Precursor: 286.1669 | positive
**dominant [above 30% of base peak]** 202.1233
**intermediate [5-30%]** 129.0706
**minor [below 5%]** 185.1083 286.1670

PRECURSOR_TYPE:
[M+H]+
Provide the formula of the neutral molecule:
C15H19N5O
Functional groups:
tertiary amine; benzene ring; morpholine
Q: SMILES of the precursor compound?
Cn1nnnc1CN1CCOC2(CCc3ccccc32)C1
Which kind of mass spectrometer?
Bruker timsTOF Pro 2
CE:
20 eV
CCS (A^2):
164.6
